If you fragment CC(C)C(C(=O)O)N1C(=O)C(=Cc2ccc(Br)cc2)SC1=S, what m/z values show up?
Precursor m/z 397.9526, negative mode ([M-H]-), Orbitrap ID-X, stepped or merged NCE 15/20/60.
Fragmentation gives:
41.998:21 57.975:100 78.918:29 142.033:52 154.033:24 210.921:19 297.899:25 309.989:28 353.961:44
